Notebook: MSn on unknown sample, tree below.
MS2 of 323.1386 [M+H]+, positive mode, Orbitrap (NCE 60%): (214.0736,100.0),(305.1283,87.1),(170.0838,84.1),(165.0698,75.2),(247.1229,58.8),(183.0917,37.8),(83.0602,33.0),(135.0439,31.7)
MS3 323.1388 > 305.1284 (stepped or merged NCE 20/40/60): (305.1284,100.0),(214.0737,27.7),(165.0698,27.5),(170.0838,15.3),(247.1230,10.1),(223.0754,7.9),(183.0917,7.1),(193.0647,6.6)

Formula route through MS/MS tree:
C19H19N2O3+ -(H2O)-> C19H17N2O2+
Formula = C19H18N2O3
Smiles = n1ccn(C)c1CC(O)(c1ccccc1)c1ccc2c(c1)OCO2
